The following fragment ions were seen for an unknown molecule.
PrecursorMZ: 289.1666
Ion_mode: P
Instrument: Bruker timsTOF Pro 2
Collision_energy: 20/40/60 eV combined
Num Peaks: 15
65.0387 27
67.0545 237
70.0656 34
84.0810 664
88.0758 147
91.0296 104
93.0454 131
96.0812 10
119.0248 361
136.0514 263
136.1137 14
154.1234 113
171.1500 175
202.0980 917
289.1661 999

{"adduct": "[M+H]+", "fragments": "202.0980 C11H12N3O+, 136.0514 C6H6N3O+, 119.0248 C6H3N2O+, 84.0810 C5H10N+, 67.0545 C5H7+", "diagnostic_ions": "70.0656 = pyrrolinium (proline/pyrrolidine immonium)", "formula": "C15H20N4O2", "smiles": "C1CC(NC(=O)c2ccc(C#N)[nH]2)C(N2CCC(O)C2)C1", "name": "5-cyano-N-[(1R,2S)-2-(3-hydroxypyrrolidin-1-yl)cyclopentyl]-1H-pyrrole-2-carboxamide"}
